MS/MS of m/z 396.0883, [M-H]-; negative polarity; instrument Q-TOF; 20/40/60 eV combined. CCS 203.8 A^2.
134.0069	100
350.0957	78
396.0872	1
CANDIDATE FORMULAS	C18H21Cl2N3O3 (-1.1 ppm), C11H20ClF4N5O2S (-1.7 ppm), C17H20NO8P (+7.4 ppm); 175 CHNOPSFCl formulas within 10 ppm
FORMULA	C18H21Cl2N3O3
SMILES	O=C1CCCCC(C(=O)NC2CCCN(c3ccc(Cl)cc3Cl)C2=O)N1
